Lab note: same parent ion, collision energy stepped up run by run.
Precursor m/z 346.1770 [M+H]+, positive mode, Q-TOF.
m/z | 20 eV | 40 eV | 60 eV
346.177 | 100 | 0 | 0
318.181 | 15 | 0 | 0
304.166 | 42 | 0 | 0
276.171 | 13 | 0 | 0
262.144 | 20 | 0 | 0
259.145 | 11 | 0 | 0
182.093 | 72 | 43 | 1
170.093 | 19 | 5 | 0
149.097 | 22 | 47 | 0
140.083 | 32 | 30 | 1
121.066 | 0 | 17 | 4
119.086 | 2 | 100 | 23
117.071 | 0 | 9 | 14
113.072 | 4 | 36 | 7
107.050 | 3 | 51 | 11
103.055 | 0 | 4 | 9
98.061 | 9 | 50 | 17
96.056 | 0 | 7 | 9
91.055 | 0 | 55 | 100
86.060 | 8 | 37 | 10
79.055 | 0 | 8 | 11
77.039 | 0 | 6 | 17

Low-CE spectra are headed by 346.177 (C18H24N3O4+); high-CE spectra are headed by 91.055 (C7H7+).
Question: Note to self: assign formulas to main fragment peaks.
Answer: 318.181 C17H24N3O3+, 304.166 C16H22N3O3+, 276.171 C15H22N3O2+, 262.144 C15H20NO3+, 182.093 C8H12N3O2+, 170.093 C7H12N3O2+, 149.097 C10H13O+, 140.083 C6H10N3O+
Question: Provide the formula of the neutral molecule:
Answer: C18H23N3O4
Question: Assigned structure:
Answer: CC(C)c1cccc(OCC(=O)N2CCOC(c3noc(C)n3)C2)c1
